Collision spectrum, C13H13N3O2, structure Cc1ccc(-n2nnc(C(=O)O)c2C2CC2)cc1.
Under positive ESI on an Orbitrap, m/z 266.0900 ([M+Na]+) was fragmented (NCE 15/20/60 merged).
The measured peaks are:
dominant [over 30%]:
105.0695, 133.0645, 266.0897 [C13H13N3NaO2+]
intermediate [5 to 30%]:
79.0539 [C6H7+], 95.0488, 103.0539, 123.0801, 183.0220, 222.1000 [C12H13N3Na+]
minor [up to 5%]:
91.0539 [C7H7+], 170.0963
